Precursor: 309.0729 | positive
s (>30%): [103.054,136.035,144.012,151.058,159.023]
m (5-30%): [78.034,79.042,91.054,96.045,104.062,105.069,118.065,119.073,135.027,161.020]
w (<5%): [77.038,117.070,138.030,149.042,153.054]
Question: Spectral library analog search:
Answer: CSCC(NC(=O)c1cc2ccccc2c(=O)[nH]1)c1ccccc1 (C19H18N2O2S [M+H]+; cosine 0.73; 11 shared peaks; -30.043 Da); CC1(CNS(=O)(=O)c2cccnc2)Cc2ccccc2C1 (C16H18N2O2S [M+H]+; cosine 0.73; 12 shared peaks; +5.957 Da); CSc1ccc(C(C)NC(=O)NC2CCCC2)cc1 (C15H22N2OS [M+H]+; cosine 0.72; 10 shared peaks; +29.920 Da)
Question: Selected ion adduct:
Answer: [M+H]+
Question: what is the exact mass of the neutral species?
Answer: 308.0653
Question: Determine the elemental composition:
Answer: C14H16N2O2S2
Question: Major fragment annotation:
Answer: 151.058 C9H11S+; 144.012 C5H6NO2S+; 136.035 C8H8S+; 135.027 C8H7S+; 105.069 C8H9+; 104.062 C8H8+; 103.054 C8H7+; 79.042 C5H5N+
Question: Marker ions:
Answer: 91.054 = benzyl/tropylium
Question: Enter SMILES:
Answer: CSCC(NS(=O)(=O)c1cccnc1)c1ccccc1
Question: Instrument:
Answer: Bruker timsTOF Pro 2
Question: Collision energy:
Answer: 40 eV
Question: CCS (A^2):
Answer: 168.6
